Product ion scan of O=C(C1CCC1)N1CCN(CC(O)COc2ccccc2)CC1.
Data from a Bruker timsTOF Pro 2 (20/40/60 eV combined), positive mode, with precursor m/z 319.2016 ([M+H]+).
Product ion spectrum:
high: m/z 319.202 [C18H27N2O3+]; 237.160 [C13H21N2O2+]
mid: m/z 99.092 [C5H11N2+]; 276.160 [C16H22NO3+]; 125.108 [C7H13N2+]; 133.065 [C9H9O+]; 219.150 [C13H19N2O+]; 152.107 [C9H14NO+]
low: m/z 105.070 [C8H9+]; 124.076 [C7H10NO+]; 143.118 [C7H15N2O+]; 84.068 [C4H8N2+]
Ion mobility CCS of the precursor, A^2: 182.5
